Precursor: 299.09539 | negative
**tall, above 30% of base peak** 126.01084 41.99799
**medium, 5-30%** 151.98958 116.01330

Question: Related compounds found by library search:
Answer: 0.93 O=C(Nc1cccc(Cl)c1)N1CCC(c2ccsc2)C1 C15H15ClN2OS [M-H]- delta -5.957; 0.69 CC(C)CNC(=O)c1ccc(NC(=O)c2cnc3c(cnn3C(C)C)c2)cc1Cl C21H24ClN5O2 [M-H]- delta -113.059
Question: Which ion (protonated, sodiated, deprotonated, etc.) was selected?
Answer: [M-H]-
Question: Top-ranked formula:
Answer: C17H17ClN2O
Question: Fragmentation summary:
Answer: 41.99799 CNO-
Question: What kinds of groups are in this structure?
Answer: urea, benzene ring, pyrrolidine, aryl chloride
Question: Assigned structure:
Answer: O=C(Nc1ccc(Cl)cc1)N1CCC(c2ccccc2)C1
Question: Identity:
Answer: N-(4-chlorophenyl)-3-phenylpyrrolidine-1-carboxamide
Question: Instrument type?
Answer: Orbitrap ID-X
Question: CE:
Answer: NCE 60
